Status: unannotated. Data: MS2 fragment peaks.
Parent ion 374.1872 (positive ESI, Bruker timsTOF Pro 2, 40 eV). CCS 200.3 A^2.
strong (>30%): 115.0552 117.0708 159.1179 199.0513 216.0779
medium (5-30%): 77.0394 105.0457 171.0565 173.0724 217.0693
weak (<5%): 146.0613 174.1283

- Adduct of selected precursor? [M+H]+
- Based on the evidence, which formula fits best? C23H23N3O2
- Predicted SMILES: O=C(NC1CCc2ccc(C(C)C)cc21)c1ccc(=O)n(-c2ccccc2)n1
